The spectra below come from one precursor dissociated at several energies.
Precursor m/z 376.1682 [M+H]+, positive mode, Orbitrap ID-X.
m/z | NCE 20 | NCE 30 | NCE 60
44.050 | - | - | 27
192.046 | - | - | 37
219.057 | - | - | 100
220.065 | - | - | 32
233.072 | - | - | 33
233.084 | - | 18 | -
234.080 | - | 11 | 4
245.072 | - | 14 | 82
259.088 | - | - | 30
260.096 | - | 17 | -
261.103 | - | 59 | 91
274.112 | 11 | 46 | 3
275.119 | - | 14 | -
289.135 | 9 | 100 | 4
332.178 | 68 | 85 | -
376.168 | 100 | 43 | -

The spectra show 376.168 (C19H23FN3O4+) as the strongest signal at low energy, with 219.057 (C11H8FN2O2+) taking its place at high energy.
Determine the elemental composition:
C19H22FN3O4
Tentative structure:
COc1c(N2CCNC(C)C2)c(F)cc2c(=O)c(C(=O)O)cn(C3CC3)c12
Proper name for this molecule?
Gatifloxacin
